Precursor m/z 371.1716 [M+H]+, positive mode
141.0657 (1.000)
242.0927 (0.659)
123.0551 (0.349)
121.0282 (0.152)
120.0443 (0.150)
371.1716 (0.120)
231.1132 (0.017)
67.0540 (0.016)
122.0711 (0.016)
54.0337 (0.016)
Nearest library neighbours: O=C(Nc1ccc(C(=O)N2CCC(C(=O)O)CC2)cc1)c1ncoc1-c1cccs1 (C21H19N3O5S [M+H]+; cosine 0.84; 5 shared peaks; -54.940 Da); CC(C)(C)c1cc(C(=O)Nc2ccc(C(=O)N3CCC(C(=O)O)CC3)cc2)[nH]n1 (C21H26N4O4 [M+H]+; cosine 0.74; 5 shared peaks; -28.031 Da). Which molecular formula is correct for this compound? C19H22N4O4. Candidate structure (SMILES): Cc1cc(C(=O)Nc2ccc(C(=O)N3CCC(C(=O)O)CC3)cc2)nn1C. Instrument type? Orbitrap ID-X. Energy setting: stepped or merged NCE 20/30/60.
